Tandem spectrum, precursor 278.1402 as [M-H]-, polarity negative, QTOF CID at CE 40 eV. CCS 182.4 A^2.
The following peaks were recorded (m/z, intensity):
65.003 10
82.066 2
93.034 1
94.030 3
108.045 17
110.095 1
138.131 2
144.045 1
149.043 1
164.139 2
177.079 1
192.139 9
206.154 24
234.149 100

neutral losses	CO2 (carbon dioxide) to 234.149
formula	C15H21NO4
groups	carboxylic acid; amide; pyrrolidine; furan
smiles	CCC(CC)C1CCN(C(=O)c2cc(C(=O)O)co2)C1
